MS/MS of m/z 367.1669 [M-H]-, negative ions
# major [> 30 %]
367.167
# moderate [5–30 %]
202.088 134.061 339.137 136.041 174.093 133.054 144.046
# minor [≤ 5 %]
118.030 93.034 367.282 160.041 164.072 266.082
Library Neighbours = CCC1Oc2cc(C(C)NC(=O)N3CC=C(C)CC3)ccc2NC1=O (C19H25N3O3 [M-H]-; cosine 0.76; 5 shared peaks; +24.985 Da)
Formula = C21H24N2O4
Fragments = 339.137 C19H19N2O4-, 202.088 C12H12NO2-, 174.093 C11H12NO-, 144.046 C9H6NO-, 136.041 C7H6NO2-, 134.061 C8H8NO-, 133.054 C8H7NO-, 118.030 C7H4NO-
Neutral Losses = C2H4 (ethylene) to 339.137
Rdbe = 11
Smiles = CCOc1ccccc1C(=O)NC(C)c1ccc2c(c1)OC(CC)C(=O)N2
Instrument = Bruker timsTOF Pro 2
Collision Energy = 20/40/60 eV combined
Ccs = 193.4
